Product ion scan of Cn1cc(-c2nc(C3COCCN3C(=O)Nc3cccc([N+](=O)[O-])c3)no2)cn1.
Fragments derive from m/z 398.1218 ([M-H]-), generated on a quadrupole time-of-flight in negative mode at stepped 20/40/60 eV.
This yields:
# m/e, Int., Annotation
81.046, 6, C4H5N2-
106.041, 5, C5H4N3-
124.052, 14, C5H6N3O-
149.047, 69, C6H5N4O-
234.100, 15, C10H12N5O2-
398.122, 100, C17H16N7O5-
Ion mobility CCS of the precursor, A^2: 197.3
